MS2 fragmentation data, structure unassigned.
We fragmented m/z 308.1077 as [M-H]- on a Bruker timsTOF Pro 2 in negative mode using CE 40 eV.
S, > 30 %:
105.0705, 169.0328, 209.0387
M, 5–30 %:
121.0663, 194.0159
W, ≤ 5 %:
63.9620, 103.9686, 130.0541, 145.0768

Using [M-H]-, the arithmetic 308.1077 + 1.0073 gives 309.1150 Da for M.
formula_candidates=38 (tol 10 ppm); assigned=C14H19N3O3S; error=+0.9 ppm; rdbe=7
Explaining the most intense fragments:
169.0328 C8H9O2S-, loss of C6H9N3O
105.0705 C8H9-, loss of C6H9N3O3S
63.9620 O2S-, loss of C14H18N3O
Proposed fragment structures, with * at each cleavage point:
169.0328 *S(=O)(=O)c1ccc(CC)cc1
105.0705 *c1ccc(CC)cc1
Formula C14H19N3O3S - structure CCc1ccc(S(=O)(=O)Nc2noc(C(C)(C)C)n2)cc1.
